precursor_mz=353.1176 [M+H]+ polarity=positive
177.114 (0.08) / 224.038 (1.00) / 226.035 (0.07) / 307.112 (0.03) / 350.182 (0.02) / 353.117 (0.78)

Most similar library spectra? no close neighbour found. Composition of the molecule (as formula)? C16H20N2O5S. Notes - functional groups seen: carboxylic acid, amide, aniline nitrogen, sulfonamide, benzene ring, pyrrolidine. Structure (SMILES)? CC1(C(=O)O)CCN(C(=O)c2ccc(N3CCCS3(=O)=O)cc2)C1. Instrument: Bruker timsTOF Pro 2. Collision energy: 20 eV. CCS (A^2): 186.3.
